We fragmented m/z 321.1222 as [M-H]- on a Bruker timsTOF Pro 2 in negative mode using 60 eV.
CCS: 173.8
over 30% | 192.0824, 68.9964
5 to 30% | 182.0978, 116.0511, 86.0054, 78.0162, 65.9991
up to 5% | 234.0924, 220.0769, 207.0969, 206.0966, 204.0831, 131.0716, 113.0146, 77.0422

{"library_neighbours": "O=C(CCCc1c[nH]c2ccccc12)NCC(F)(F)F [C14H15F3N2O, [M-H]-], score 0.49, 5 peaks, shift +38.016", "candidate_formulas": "C17H17F3N2O (+0.6 ppm), C17H20F2N2S (-6.4 ppm), C7H21ClF2N8S (+8.8 ppm), C12H18N8OS (-9.2 ppm); 50 CHNOPSFCl formulas within 10 ppm", "formula": "C17H17F3N2O", "fragments": "116.0511 C8H6N-; 68.9964 CF3-; 65.9991 C3NO-", "smiles": "O=C(CNc1ccccc1Cc1ccccc1)NCC(F)(F)F"}
